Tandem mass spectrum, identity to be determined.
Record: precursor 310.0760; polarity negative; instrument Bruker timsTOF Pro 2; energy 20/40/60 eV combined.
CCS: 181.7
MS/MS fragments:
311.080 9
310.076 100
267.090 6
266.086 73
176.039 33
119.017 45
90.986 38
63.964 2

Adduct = [M-H]-
Fragments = 266.086 C13H16NO3S-; 176.039 C6H10NO3S-; 119.017 C4H7O2S-; 90.986 C2H3O2S-
Formula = C14H17NO5S
Rdbe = 7
Groups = carboxylic acid; amide; benzene ring
Smiles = CN(Cc1ccc(C(=O)O)cc1)C(=O)C1CCCS1(=O)=O
